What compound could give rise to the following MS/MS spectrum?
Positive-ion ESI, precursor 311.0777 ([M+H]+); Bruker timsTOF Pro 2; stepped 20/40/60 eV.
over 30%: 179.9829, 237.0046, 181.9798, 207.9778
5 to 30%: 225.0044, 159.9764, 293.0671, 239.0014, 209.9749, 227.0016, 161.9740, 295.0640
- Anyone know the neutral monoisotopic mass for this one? 310.0696
- Precursor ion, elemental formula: C12H15ClF3N2O2+
- Peak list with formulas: 237.0046 C8H5ClF3N2O+, 207.9778 C7H2ClF3NO+, 179.9829 C6H2ClF3N+
- Neutral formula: C12H14ClF3N2O2
- How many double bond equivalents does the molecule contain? 5
- Proposed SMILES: c1c(C(F)(F)F)cnc(C(=O)NCC(O)C(C)C)c1Cl
